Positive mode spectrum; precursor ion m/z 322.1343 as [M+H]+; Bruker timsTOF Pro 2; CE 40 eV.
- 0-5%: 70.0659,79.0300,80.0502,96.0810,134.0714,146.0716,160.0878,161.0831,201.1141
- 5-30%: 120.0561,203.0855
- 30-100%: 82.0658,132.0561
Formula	C14H19N5O2S
Groups	tertiary amine; sulfonamide; pyrrolidine; imidazole
Smiles	C(c1cnc2cnccn12)N1CCC(S(=O)(=O)NC2CC2)C1
Name	N-cyclopropyl-1-({imidazo[1,2-a]pyrazin-3-yl}methyl)pyrrolidine-3-sulfonamide
